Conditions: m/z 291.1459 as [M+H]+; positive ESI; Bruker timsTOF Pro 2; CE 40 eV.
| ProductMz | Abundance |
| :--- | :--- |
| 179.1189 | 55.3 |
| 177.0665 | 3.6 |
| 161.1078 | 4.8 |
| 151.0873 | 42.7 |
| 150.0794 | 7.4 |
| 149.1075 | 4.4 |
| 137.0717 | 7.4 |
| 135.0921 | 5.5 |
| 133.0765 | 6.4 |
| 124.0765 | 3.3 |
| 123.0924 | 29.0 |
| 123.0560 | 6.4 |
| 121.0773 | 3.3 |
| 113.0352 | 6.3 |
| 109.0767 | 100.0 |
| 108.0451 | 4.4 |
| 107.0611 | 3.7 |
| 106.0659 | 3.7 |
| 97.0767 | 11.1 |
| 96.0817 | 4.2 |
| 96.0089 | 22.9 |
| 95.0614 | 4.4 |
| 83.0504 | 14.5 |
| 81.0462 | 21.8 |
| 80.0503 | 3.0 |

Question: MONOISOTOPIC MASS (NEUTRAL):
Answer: 290.1379
Question: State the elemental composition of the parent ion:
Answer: C14H19N4O3+
Question: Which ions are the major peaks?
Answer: 179.1189 C10H15N2O+, 151.0873 C8H11N2O+, 123.0924 C7H11N2+, 109.0767 C6H9N2+, 96.0089 C4H2NO2+
Question: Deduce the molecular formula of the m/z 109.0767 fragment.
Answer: C6H9N2+
Question: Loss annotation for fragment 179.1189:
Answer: C4H4N2O2
Question: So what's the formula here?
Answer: C14H18N4O3
Question: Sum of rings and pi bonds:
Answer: 8
Question: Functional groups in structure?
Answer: amide, pyrazole
Question: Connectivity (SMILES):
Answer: CCn1cc(C2OCCCC2NC(=O)c2ccon2)cn1
